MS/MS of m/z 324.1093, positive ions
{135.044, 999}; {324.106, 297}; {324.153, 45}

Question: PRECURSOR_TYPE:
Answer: [M+H]+
Question: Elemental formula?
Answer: C16H13N5O3
Question: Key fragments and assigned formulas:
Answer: 135.044 C8H7O2+
Question: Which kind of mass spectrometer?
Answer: Orbitrap ID-X
Question: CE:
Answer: 20% (normalized)
